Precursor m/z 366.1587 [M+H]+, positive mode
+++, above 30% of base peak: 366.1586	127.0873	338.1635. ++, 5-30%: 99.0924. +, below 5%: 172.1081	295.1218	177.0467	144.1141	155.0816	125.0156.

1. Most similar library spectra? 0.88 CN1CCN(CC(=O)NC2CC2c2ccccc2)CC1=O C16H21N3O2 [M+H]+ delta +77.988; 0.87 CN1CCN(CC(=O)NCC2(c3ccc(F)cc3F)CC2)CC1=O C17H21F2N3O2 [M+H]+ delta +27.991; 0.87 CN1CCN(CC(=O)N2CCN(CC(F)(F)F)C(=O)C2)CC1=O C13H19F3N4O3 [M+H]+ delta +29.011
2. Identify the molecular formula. C18H24ClN3O3
3. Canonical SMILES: CN1CCN(CC(=O)NC2(Cc3ccc(Cl)cc3)CCOC2)CC1=O
4. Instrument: Bruker timsTOF Pro 2
5. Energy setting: 20 eV
6. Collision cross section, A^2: 186.9
